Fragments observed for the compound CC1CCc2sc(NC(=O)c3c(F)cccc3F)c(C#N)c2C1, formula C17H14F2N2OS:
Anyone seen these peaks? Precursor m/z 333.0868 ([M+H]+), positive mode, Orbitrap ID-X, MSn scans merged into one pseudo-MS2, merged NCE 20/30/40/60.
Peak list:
Minor (≤ 5 %): m/z 111.024 131.030
Moderate (5–30 %): m/z 93.014 113.020 315.076
Major (> 30 %): m/z 63.023 141.014 141.026
